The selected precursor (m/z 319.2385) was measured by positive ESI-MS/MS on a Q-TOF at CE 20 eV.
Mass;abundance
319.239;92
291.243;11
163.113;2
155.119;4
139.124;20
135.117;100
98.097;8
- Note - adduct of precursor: [M+H]+
- Losses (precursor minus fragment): CO (carbon monoxide) to 291.243
- MolecularFormula: C19H30N2O2
- Identify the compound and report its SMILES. CC(=O)NCC1CCN(C(=O)C23CC4CC(CC(C4)C2)C3)CC1
